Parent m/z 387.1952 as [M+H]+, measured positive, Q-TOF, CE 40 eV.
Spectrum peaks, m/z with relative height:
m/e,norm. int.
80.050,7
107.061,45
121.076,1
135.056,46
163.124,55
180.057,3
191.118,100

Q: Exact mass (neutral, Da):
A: 386.1873
Q: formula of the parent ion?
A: C21H28ClN4O+
Q: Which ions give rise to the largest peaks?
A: 191.118 C11H15N2O+, 163.124 C10H15N2+, 135.056 C7H7N2O+
Q: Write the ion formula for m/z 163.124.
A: C10H15N2+
Q: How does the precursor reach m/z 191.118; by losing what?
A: C10H13ClN2
Q: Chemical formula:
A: C21H27ClN4O
Q: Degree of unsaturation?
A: 10
Q: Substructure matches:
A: amide; aniline nitrogen; benzene ring; pyrrolidine; pyrazole; aryl chloride
Q: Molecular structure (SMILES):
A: CC(C)Cn1ncc(C(=O)NC2CCN(c3ccc(Cl)cc3)C2)c1C1CC1
